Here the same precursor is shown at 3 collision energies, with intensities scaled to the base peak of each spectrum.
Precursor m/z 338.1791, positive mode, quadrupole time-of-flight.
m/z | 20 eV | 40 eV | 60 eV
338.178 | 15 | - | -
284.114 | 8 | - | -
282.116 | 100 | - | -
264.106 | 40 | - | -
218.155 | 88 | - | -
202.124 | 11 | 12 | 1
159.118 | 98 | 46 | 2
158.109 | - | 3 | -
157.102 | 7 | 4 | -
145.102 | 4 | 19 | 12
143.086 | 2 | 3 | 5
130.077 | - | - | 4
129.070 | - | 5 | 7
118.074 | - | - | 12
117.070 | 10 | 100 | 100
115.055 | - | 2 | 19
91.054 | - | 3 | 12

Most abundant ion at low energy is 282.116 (C14H20NO3S+); at high energy it is 117.070 (C9H9+).
Identify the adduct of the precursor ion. [M+H]+. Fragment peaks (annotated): 282.116 C14H20NO3S+; 264.106 C14H18NO2S+; 218.155 C14H20NO+; 202.124 C13H16NO+; 159.118 C12H15+; 145.102 C11H13+; 117.070 C9H9+; 115.055 C9H7+. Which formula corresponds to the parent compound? C18H27NO3S. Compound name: N-[(1-methyl-1,2,3,4-tetrahydronaphthalen-1-yl)methyl]-2-(2-methylpropane-2-sulfonyl)acetamide. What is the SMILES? CC1(CNC(=O)CS(=O)(=O)C(C)(C)C)CCCc2ccccc21.
